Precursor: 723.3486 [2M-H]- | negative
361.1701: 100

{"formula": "C18H26N4O2S", "fragments": "361.1701 C18H25N4O2S-", "instrument": "Bruker timsTOF Pro 2", "collision_energy": "stepped 20/40/60 eV", "ccs": "266.1"}
